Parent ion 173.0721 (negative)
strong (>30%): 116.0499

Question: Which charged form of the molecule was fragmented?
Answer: [M-H]-
Question: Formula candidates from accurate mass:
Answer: C10H10N2O (+0.4 ppm)
Question: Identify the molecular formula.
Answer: C10H10N2O
Question: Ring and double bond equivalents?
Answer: 7
Question: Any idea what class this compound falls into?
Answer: Indoles and derivatives
Question: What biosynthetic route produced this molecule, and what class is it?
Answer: Alkaloids / Tryptophan alkaloids
Question: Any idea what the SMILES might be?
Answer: CNC(=O)c1cc2ccccc2[nH]1
Question: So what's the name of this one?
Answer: N-methyl-1H-indole-2-carboxamide
Question: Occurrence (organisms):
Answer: Neosartorya pseudofischeri, Aspergillus fischeri
Question: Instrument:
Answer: Orbitrap ID-X
Question: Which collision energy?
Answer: NCE 60
